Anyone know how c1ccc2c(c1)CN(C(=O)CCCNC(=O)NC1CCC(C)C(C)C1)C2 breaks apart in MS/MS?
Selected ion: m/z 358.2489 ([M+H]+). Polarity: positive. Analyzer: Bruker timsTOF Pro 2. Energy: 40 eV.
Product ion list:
m/z|INTENSITY|assignment
69.070|0.03|C5H9+
111.118|0.03|C8H15+
120.082|0.23|C8H10N+
128.144|0.04|C8H18N+
146.061|0.23|C9H8NO+
188.108|1.00|C12H14NO+
231.113|0.07|C13H15N2O2+
